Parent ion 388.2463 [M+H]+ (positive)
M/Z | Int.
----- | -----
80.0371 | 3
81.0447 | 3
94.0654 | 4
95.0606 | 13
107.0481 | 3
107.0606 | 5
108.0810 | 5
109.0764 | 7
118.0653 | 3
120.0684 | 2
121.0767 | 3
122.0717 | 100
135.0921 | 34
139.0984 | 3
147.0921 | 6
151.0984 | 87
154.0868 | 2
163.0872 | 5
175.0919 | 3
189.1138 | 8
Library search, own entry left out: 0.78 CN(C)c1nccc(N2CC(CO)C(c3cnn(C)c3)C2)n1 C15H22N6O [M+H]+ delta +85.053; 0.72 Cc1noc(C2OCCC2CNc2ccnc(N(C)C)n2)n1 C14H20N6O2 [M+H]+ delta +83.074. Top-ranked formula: C19H29N7O2. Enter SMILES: COCCN1C(=O)CC(CNc2ccnc(N(C)C)n2)C1c1cnn(C)c1C. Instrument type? Bruker timsTOF Pro 2. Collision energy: 60 eV. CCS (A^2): 196.8.
